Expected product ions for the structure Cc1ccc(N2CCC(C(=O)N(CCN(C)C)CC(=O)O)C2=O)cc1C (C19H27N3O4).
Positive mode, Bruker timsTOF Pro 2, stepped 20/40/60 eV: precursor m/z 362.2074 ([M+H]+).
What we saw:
362.208 = 74 <C19H28N3O4+>
317.151 = 42 <C17H21N2O4+>
300.208 = 2 <C18H26N3O+>
289.156 = 8 <C16H21N2O3+>
271.145 = 3 <C16H19N2O2+>
259.145 = 4 <C15H19N2O2+>
216.103 = 60 <C13H14NO2+>
188.108 = 22 <C12H14NO+>
170.083 = 11 <C8H12NO3+>
160.113 = 3 <C11H14N+>
147.114 = 100 <C6H15N2O2+>
146.061 = 5 <C9H8NO+>
145.090 = 3 <C10H11N+>
105.071 = 5 <C8H9+>
102.056 = 4 <C4H8NO2+>
72.082 = 12 <C4H10N+>
CCS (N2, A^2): 188.0
